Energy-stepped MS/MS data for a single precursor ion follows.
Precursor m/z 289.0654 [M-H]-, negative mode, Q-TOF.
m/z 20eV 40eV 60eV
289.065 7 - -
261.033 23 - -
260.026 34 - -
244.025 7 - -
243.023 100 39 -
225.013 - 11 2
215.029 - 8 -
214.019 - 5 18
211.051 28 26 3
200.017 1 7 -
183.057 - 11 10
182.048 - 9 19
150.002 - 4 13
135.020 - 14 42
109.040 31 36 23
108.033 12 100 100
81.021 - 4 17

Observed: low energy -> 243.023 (C12H7N2O2S-) base peak; high energy -> 108.033 (C5H4N2O-) base peak.
FRAGMENTS	261.033 C12H9N2O3S-, 260.026 C12H8N2O3S-, 243.023 C12H7N2O2S-, 225.013 C12H5N2OS-, 214.019 C11H6N2OS-, 211.051 C12H7N2O2-, 183.057 C11H7N2O-, 150.002 C7H4NOS-
FORMULA	C14H14N2O3S
SMILES	CCS(=O)c1ccccc1C(=O)Nc1ncccc1O
NAME	2-(ethanesulfinyl)-N-(3-hydroxypyridin-2-yl)benzamide
